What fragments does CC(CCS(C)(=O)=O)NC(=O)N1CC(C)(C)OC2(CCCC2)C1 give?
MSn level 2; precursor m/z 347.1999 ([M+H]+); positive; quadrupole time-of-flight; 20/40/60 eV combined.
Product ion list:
tall: 152.144 [C10H18N+] 170.154 [C10H20NO+] 329.190 [C16H29N2O3S+] 347.201 [C16H31N2O4S+]
medium: 72.081 [C4H10N+] 79.055 [C6H7+] 81.001 [CH5O2S+] 81.071 [C6H9+] 84.081 [C5H10N+] 96.081 [C6H10N+] 135.048 [C5H11O2S+]
short: 152.075 [C5H14NO2S+]
Collision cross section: 184.4
